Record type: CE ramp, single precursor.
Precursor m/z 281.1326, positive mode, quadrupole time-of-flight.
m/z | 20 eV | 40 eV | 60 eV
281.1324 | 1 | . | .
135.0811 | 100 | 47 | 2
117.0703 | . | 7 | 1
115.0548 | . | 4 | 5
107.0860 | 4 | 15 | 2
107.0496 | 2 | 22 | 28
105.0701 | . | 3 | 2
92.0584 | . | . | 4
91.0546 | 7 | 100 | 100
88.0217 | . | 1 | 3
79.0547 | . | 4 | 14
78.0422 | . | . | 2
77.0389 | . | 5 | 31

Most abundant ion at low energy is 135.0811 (C9H11O+); at high energy it is 91.0546 (C7H7+).
Question: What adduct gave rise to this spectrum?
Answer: [M+H]+
Question: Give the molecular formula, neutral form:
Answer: C14H20N2O2S
Question: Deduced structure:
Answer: CCOc1ccccc1CN(C)C(=O)C1CSCN1
